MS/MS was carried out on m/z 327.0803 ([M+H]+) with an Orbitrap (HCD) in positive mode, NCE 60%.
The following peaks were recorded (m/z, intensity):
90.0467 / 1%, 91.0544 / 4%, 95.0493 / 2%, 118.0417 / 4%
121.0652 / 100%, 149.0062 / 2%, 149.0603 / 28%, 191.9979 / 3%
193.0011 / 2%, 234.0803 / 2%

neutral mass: 326.0725
formula: C17H14N2O3S
groups: ester, methoxy, thioether, benzene ring, pyrimidine
smiles: COC(=O)c1ccc(CSc2nc(=O)c3ccccc3[nH]2)cc1
